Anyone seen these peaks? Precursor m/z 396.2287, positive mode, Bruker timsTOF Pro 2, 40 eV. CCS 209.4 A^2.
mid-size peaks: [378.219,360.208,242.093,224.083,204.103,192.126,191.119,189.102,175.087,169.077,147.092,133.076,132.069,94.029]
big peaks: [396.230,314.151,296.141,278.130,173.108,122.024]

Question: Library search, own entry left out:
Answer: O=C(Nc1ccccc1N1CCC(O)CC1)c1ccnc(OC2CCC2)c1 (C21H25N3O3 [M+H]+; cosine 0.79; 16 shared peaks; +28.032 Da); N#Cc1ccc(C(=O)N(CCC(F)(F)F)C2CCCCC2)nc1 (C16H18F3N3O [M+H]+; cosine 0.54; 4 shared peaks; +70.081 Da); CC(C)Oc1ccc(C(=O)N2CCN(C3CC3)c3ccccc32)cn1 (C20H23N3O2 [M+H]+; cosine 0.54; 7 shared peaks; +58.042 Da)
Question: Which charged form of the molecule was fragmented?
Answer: [M+H]+
Question: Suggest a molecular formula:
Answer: C23H29N3O3
Question: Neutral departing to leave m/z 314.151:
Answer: C6H10
Question: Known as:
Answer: 2-(cyclohexyloxy)-N-[2-(4-hydroxypiperidin-1-yl)phenyl]pyridine-4-carboxamide
Question: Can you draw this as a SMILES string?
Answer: O=C(Nc1ccccc1N1CCC(O)CC1)c1ccnc(OC2CCCCC2)c1
